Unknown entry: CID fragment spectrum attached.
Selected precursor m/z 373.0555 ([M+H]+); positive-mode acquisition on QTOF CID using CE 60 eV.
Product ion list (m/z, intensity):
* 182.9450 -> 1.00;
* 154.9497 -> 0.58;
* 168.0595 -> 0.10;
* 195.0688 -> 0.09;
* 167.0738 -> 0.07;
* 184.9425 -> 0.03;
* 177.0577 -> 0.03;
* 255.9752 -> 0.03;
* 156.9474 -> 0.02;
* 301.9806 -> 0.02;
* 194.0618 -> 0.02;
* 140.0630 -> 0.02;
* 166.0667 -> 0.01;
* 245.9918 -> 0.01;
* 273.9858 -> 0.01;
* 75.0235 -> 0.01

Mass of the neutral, [M+H]+ basis: 373.0555 - 1.0073 = 372.0482 Da
Elemental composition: C18H17BrN2O2, +2.4 ppm, RDBE 11.
Explaining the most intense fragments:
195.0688 C13H9NO+, loss of C5H9BrNO
182.9450 C7H4BrO+, loss of C11H14N2O
167.0738 C12H9N+, loss of C6H9BrNO2
154.9497 C6H4Br+, loss of C12H14N2O2
We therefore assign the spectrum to O=C(Nc1cccc(C(=O)N2CCCC2)c1)c1cccc(Br)c1, a compound of formula C18H17BrN2O2.
